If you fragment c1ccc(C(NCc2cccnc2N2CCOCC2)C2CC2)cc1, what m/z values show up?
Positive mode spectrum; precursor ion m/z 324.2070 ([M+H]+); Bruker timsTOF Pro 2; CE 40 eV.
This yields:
Intense (> 30 %) at m/z 177.1027 [C10H13N2O+] 131.0860 [C10H11+] 91.0549 [C7H7+] 121.0766 [C7H9N2+] 149.0715 [C8H9N2O+].
Moderate (5–30 %) at m/z 149.1078 [C9H13N2+] 133.0765 [C8H9N2+] 92.0516 [C6H6N+].
Ion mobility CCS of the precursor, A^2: 175.3
